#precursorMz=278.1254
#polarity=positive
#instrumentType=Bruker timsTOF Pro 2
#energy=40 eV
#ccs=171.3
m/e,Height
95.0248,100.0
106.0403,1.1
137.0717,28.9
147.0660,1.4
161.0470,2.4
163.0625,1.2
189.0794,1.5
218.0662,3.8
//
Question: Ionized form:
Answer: [M+H]+
Question: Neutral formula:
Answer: C12H15N5O3
Question: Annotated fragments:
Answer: 218.0662 C9H8N5O2+; 137.0717 C7H9N2O+; 95.0248 C4H3N2O+
Question: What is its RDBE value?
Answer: 8
Question: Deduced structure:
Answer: CC(C)n1ccc(C(=O)Nc2cnn(CC(=O)O)c2)n1
Question: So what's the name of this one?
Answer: 2-{4-[1-(propan-2-yl)-1H-pyrazole-3-amido]-1H-pyrazol-1-yl}acetic acid
